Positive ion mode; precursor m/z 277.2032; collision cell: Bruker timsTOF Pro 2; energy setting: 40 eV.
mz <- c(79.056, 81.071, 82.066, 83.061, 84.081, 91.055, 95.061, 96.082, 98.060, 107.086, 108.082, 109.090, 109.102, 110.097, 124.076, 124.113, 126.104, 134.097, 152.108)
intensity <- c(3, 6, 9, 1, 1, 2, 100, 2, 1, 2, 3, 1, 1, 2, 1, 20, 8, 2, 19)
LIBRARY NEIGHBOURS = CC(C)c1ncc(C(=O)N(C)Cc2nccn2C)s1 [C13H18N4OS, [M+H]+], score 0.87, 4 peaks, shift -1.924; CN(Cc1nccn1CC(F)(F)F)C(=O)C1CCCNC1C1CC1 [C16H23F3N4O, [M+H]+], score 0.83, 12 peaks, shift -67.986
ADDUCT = [M+H]+
NEUTRAL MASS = 276.1950
CANDIDATE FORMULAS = C12H25FN4O2 (-0.8 ppm), C13H29N2O2P (-2.7 ppm), C15H24N4O (+3.3 ppm); 8 CHNOPSFCl formulas within 10 ppm
FORMULA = C15H24N4O
FRAGMENTS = 152.108 C9H14NO+, 124.113 C8H14N+, 95.061 C5H7N2+
SMILES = CN(Cc1nccn1C)C(=O)C1CCCNC1C1CC1
